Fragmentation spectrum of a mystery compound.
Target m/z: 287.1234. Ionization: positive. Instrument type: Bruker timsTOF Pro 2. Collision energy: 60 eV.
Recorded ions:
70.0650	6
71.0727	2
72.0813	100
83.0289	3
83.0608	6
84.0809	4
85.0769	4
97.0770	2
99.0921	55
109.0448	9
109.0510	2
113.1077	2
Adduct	[M+H]+
Fragments	109.0448 C7H6F+, 99.0921 C5H11N2+, 72.0813 C4H10N+
Formula	C13H19FN2O2S
Groups	tertiary amine; sulfonamide; benzene ring; piperazine; aryl fluoride
Smiles	c1(C)cc(S(=O)(=O)N2CCN(CC)CC2)ccc1F
